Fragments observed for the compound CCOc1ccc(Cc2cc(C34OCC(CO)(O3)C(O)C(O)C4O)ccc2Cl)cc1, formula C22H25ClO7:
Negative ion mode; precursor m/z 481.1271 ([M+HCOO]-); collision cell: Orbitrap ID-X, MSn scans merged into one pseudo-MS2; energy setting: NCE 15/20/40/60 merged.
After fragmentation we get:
Big peaks [> 30 %]:
44.998, 303.078, 435.120
Mid-size peaks [5–30 %]:
55.019, 181.065, 236.047, 257.006, 481.126
